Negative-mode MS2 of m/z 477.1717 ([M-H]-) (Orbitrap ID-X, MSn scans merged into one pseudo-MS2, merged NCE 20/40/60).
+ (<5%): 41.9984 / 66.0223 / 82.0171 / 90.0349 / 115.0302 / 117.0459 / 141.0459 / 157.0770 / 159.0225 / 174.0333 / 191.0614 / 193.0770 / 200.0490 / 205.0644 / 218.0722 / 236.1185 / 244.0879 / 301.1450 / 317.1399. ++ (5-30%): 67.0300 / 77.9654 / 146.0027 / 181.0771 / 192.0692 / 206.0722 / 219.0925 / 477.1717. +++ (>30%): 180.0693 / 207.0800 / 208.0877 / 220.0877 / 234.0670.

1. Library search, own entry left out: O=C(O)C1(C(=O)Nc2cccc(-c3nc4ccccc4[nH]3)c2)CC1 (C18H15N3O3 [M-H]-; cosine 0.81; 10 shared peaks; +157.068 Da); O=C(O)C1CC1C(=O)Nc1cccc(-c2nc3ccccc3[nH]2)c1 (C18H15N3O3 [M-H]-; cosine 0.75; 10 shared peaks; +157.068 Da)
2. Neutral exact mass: 478.1787
3. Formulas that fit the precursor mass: C24H26N6O3S (+0.6 ppm), C18H29Cl2FN8O2 (+3.2 ppm), C22H28F5N2O2P (-3.9 ppm), C24H29ClF2N4S (+4.2 ppm); 151 CHNOPSFCl formulas within 5 ppm
4. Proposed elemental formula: C24H26N6O3S
5. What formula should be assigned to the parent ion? C24H25N6O3S-
6. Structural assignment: CCn1cnc(S(=O)(=O)N2CCCC(C(=O)Nc3ccc(-c4nc5ccccc5[nH]4)cc3)C2)c1
7. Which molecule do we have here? N-[4-(1H-1,3-BENZODIAZOL-2-YL)PHENYL]-1-[(1-ETHYL-1H-IMIDAZOL-4-YL)SULFONYL]PIPERIDINE-3-CARBOXAMIDE
